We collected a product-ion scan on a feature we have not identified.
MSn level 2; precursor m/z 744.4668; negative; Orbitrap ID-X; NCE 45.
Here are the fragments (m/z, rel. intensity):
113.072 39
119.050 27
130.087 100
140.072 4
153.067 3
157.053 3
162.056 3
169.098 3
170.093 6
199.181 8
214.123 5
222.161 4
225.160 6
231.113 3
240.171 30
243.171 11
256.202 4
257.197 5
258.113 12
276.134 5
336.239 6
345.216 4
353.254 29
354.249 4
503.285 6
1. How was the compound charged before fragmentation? [M-H]-
2. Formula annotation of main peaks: 258.113 C15H16NO3-, 240.171 C12H22N3O2-, 130.087 C6H12NO2-, 119.050 C8H7O-, 113.072 C5H9N2O-
3. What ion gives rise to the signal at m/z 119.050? C8H7O-
4. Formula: C38H63N7O8
5. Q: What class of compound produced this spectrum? Amino acids, peptides, and analogues
6. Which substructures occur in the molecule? carboxylic acid, amide, phenol, primary amine, benzene ring, pyrrolidine
7. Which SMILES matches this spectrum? CCC(C)C(NC(=O)C(Cc1ccc(O)cc1)NC(=O)C1CCCN1C(=O)C(NC(=O)C(N)CCCCN)C(C)CC)C(=O)NC(CC(C)C)C(=O)O
8. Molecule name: Neuromedin N
